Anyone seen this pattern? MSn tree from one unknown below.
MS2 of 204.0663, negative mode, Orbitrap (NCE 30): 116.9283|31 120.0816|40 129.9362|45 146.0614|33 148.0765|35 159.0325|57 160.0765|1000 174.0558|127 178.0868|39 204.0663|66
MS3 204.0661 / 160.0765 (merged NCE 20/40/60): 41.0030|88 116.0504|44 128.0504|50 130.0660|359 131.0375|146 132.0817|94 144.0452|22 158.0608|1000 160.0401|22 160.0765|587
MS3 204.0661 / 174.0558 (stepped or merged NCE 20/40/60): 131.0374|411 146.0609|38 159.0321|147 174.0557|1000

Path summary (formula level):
C11H10NO3-, minus CO2 gives C10H10NO-
C11H10NO3-, minus CH2O gives C10H8NO2-
Ion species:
[M-H]-
Proposed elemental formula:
C11H11NO3
Canonical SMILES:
CN1C(=O)CCc2ccc(C(=O)O)cc21
